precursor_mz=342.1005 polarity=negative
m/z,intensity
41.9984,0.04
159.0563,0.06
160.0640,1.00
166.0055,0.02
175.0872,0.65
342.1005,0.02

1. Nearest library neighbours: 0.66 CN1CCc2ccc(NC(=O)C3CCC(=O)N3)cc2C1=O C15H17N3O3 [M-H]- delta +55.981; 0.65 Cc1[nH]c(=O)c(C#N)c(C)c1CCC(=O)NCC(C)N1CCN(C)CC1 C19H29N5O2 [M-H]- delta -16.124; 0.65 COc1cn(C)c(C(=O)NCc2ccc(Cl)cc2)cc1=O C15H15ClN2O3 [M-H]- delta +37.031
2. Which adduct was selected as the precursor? [M-H]-
3. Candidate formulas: C8H16ClF2N9O2 (-1.7 ppm), C13H23F2NO3S2 (-2.8 ppm), C18H18ClN3O2 (-2.9 ppm); 35 CHNOPSFCl formulas within 5 ppm
4. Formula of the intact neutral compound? C18H18ClN3O2
5. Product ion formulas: 175.0872 C10H11N2O-, 159.0563 C9H7N2O-, 41.9984 CNO-
6. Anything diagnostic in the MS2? 41.9984 = cyanate
7. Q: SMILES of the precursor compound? CN1C(=O)CCc2cc(NC(=O)NCc3ccc(Cl)cc3)ccc21
8. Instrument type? Orbitrap ID-X, MSn scans merged into one pseudo-MS2
9. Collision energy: merged NCE 20/30/40/60
